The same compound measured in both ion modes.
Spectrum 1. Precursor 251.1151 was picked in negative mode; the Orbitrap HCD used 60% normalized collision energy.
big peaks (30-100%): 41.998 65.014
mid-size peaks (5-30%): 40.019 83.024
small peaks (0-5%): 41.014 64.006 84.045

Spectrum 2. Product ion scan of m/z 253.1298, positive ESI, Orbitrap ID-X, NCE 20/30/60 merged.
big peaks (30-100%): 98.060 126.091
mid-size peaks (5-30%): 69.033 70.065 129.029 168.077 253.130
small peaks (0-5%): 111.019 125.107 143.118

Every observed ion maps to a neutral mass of 252.1224 from 251.1151 as [M-H]-, 252.1225 from 253.1298 as [M+H]+.
- Elemental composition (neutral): C11H16N4O3
- Which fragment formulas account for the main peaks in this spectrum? from the [M-H]- precursor, 41.998 CNO-; 41.014 CHN2-; 40.019 C2H2N-
- Proposed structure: O=C1CC(C(=O)NCCCN2CCCC2=O)=NN1
